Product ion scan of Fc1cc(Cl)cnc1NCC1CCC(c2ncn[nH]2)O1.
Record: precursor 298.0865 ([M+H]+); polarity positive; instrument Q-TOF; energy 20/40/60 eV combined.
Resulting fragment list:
m/z = 298.087 intensity = 1000 ann = C12H14ClFN5O+;
m/z = 229.055 intensity = 153 ann = C10H11ClFN2O+;
m/z = 185.029 intensity = 188 ann = C8H7ClFN2+;
m/z = 159.013 intensity = 145 ann = C6H5ClFN2+;
m/z = 152.083 intensity = 160 ann = C7H10N3O+;
m/z = 134.072 intensity = 161;
m/z = 129.986 intensity = 97 ann = C5H2ClFN+;
m/z = 108.056 intensity = 116
Collision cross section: 160.6
